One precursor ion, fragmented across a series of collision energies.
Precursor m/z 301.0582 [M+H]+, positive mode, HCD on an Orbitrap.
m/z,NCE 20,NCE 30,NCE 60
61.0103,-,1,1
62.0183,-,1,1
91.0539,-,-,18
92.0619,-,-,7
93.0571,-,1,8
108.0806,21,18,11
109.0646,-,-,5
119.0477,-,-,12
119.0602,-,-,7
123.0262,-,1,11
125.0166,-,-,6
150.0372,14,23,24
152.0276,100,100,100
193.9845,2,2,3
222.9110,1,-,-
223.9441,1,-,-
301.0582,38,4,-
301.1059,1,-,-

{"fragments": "152.0276 C6H6N3S+; 150.0372 C8H8NS+; 108.0806 C7H10N+; 91.0539 C7H7+", "formula": "C14H12N4S2", "name": "1-(2,1,3-benzothiadiazol-5-yl)-3-(4-methylphenyl)thiourea", "smiles": "Cc1ccc(NC(=S)Nc2ccc3nsnc3c2)cc1"}
